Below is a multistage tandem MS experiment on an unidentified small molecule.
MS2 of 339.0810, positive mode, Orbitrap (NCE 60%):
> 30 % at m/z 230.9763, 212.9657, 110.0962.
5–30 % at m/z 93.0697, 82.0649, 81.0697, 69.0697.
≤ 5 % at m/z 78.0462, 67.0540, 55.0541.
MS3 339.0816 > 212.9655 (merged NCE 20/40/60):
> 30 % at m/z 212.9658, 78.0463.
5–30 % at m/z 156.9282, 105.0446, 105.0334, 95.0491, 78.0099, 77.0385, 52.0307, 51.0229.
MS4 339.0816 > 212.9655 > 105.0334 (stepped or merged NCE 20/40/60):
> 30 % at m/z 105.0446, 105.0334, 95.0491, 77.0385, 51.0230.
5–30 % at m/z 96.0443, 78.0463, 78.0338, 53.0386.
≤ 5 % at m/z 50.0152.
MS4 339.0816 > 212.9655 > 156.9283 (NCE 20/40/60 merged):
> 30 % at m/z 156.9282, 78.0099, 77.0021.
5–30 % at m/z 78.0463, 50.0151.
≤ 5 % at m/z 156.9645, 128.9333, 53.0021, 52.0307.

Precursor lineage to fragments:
C14H20BrN4O+ -(C7H14N2)-> C7H6BrN2O+ -(BrHN2)-> C7H5O+
C14H20BrN4O+ -(C7H14N2)-> C7H6BrN2O+ -(C2H4N2)-> C5H2BrO+
Ion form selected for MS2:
[M+H]+
Which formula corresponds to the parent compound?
C14H19BrN4O
Predicted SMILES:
O=C(NC12CCCC1NCC2)c1nn2c(c1Br)CCC2
